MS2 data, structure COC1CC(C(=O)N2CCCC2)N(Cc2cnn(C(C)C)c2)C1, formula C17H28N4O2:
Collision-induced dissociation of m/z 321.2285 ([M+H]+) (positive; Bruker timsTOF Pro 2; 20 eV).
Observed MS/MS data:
81.046 (9) C4H5N2+;
84.082 (4) C5H10N+;
123.092 (100) C7H11N2+;
197.129 (9) C10H17N2O2+;
211.145 (19) C11H19N2O2+;
222.161 (16) C12H20N3O+;
321.229 (64) C17H29N4O2+
